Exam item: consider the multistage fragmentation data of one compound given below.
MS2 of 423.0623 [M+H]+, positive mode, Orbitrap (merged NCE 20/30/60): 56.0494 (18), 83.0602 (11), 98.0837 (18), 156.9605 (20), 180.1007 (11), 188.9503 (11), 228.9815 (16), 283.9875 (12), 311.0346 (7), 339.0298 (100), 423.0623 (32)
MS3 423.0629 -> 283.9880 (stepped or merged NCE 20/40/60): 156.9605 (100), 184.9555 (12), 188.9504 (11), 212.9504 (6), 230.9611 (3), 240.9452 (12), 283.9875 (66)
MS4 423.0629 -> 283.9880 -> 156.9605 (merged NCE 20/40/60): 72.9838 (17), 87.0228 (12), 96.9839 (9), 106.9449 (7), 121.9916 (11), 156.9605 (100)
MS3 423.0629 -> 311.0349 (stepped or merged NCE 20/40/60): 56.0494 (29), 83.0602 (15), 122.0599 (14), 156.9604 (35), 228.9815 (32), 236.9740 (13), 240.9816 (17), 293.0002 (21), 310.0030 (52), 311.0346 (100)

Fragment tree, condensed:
C18H17Cl2N4O4+ -(C6H9N3O)-> C12H8Cl2NO3+
C18H17Cl2N4O4+ -(C4H4N2O2)-> C14H13Cl2N2O2+
1. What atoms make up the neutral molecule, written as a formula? C18H16Cl2N4O4
2. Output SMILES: Cc1nonc1CN1CCN(C(=O)c2cc(=O)c3cc(Cl)cc(Cl)c3o2)CC1
